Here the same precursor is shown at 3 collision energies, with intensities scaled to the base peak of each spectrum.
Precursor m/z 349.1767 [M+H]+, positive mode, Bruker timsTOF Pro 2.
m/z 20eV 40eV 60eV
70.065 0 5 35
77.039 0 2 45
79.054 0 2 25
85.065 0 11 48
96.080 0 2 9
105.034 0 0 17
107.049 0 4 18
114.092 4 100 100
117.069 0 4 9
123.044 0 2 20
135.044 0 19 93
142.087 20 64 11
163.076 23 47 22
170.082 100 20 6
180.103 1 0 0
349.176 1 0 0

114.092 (C6H12NO+) becomes the base peak at high energy, while 170.082 (C8H12NO3+) holds that role at low energy.
Assign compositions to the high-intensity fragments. 170.082 C8H12NO3+; 163.076 C10H11O2+; 142.087 C7H12NO2+; 135.044 C8H7O2+; 123.044 C7H7O2+; 114.092 C6H12NO+; 107.049 C7H7O+; 105.034 C7H5O+. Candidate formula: C18H24N2O5. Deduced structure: O=C(CN1CCCCC(O)C1=O)NCc1cccc2c1OCCCO2.
